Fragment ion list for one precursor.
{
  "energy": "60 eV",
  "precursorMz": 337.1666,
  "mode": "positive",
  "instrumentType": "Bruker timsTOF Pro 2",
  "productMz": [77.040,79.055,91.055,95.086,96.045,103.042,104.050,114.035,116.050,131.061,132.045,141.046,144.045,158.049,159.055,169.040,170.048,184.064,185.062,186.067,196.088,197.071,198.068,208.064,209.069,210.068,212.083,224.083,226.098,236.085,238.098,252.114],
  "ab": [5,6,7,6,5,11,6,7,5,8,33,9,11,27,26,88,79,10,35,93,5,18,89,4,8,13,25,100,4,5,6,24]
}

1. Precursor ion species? [M+H]+
2. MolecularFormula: C19H20N4O2
3. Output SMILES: O=C1CC(C2CCCCN2c2ncnc3c2oc2ccccc23)CN1
